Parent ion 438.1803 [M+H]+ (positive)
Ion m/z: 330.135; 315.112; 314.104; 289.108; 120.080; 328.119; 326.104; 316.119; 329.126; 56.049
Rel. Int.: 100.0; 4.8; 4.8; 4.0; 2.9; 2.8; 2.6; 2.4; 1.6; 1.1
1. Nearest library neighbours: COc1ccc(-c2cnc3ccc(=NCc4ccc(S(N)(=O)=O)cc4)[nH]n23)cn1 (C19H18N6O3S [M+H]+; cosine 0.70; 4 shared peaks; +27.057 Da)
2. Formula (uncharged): C22H24ClN7O
3. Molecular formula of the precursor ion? C22H25ClN7O+
4. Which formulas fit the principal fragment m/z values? 330.135 C19H16N5O+; 314.104 C18H12N5O+; 289.108 C17H13N4O+
5. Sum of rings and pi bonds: 14
6. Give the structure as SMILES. CNC(=O)c1ccccc1Nc1nc(Nc2ccc(N3CCNCC3)cc2)ncc1Cl
7. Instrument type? Orbitrap ID-X
8. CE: NCE 60%
